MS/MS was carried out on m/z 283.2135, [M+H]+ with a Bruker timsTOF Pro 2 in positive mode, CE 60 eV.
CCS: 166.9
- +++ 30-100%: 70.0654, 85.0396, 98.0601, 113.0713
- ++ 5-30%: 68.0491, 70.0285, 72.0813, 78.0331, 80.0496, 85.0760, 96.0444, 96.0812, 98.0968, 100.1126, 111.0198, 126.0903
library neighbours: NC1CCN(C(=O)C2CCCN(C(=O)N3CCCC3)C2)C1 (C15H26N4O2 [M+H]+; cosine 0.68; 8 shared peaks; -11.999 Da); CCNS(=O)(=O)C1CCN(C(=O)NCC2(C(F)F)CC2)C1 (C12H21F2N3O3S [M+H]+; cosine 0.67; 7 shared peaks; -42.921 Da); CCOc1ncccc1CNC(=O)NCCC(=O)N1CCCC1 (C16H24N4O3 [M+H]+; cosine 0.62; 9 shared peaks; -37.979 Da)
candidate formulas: C11H27FN4O3 (-1.8 ppm), C14H26N4O2 (+2.3 ppm), C9H27ClN8 (+5.3 ppm)
formula: C14H26N4O2
fragments: 98.0601 C5H8NO+; 85.0396 C3H5N2O+; 70.0654 C4H8N+
smiles: C=C(C)CN(CC)C(=O)NC1CCN(C(=O)NCC)C1
